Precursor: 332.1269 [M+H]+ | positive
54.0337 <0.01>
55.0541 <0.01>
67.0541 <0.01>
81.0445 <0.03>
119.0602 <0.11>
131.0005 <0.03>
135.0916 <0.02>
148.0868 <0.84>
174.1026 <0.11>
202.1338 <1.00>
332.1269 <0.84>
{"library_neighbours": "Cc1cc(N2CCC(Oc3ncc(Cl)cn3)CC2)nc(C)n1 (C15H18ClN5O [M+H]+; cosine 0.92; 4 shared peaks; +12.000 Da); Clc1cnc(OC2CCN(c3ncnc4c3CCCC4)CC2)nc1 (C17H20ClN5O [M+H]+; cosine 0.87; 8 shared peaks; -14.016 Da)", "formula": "C16H18ClN5O", "groups": "piperidine; pyrimidine; aryl chloride", "smiles": "Clc1cnc(OC2CCN(c3ccnc(C4CC4)n3)CC2)nc1", "instrument": "Orbitrap ID-X", "collision_energy": "merged NCE 20/30/60"}
